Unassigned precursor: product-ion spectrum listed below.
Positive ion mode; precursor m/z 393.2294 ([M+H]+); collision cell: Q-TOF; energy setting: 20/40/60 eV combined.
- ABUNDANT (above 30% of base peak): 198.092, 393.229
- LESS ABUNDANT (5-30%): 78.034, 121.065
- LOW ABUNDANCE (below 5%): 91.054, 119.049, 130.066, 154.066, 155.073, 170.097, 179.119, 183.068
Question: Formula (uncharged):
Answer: C23H28N4O2
Question: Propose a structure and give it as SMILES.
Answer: c1(Oc2ccc(CNC3CCCOC3c3nccn3CC)cc2C)cccnc1
